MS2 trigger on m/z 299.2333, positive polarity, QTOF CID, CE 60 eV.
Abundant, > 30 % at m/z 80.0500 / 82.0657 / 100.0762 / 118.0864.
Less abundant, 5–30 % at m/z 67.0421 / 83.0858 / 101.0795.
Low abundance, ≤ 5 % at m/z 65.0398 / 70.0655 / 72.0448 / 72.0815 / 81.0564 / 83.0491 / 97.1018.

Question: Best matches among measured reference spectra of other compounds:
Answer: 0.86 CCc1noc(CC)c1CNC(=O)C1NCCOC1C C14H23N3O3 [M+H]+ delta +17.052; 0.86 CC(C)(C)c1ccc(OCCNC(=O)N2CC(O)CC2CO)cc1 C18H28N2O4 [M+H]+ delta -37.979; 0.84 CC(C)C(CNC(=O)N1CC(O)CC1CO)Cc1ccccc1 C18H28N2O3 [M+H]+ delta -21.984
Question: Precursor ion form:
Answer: [M+H]+
Question: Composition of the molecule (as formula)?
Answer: C16H30N2O3
Question: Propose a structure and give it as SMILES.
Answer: C1(NC(=O)N2CC(O)CC2CO)CCCC(C(C)C)CC1
